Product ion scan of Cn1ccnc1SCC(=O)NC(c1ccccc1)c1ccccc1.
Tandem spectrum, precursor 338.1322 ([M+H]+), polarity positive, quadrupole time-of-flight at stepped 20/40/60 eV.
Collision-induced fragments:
127.0327:23[C5H7N2S+] 151.0546:22 152.0626:271 155.0280:81[C6H7N2OS+] 165.0704:257[C13H9+] 167.0861:999[C13H11+] 338.1331:65[C19H20N3OS+]
CCS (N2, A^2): 186.5
